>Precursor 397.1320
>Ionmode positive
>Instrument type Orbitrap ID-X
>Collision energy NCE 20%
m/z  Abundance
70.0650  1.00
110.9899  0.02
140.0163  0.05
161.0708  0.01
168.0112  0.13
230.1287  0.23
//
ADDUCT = [M+H]+
NEUTRAL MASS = 396.1256
FORMULA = C20H20N4O3S
SMILES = Cc1cccc(-c2noc(C3CCCN3C(=O)CNC(=O)c3cccs3)n2)c1
NAME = N-(2-{2-[3-(3-METHYLPHENYL)-1,2,4-OXADIAZOL-5-YL]PYRROLIDIN-1-YL}-2-OXOETHYL)THIOPHENE-2-CARBOXAMIDE
